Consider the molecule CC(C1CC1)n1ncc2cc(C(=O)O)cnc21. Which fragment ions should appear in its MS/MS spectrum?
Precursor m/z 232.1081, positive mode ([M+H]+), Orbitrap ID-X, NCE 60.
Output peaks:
ions:
  - moz: 41.0384
    i: 31
    assignment: "C3H5+"
  - moz: 65.0382
    i: 30
  - moz: 80.0491
    i: 47
  - moz: 92.0491
    i: 25
  - moz: 108.0441
    i: 36
  - moz: 136.0391
    i: 20
  - moz: 136.0504
    i: 58
    assignment: "C6H6N3O+"
  - moz: 164.0453
    i: 100
    assignment: "C7H6N3O2+"
